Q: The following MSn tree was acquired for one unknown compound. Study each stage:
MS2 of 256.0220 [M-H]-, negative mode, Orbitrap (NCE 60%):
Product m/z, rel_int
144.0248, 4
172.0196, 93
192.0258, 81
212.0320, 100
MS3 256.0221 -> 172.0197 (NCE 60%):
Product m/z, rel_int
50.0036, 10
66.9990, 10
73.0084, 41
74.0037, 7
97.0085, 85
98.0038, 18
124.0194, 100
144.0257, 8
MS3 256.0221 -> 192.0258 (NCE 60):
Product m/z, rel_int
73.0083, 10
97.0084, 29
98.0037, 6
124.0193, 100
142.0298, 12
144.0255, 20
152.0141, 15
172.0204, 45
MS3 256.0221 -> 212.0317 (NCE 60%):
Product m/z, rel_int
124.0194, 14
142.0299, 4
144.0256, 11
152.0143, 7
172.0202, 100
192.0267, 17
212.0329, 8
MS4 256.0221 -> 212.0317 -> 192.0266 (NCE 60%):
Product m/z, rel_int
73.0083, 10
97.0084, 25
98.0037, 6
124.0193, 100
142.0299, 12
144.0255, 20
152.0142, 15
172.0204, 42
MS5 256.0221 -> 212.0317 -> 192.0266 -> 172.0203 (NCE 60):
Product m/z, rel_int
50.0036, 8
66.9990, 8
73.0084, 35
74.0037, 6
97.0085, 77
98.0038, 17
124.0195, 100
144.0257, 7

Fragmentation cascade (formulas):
C11H5F3NO3- -(CH2F2O2)-> C10H3FNO-
C11H5F3NO3- -(CHFO2)-> C10H4F2NO-
C11H5F3NO3- -(CO2)-> C10H5F3NO- -(FH)-> C10H4F2NO- -(FH)-> C10H3FNO-
What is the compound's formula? C11H6F3NO3. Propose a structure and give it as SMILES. O=C(O)c1c[nH]c2c(C(F)(F)F)cccc2c1=O.
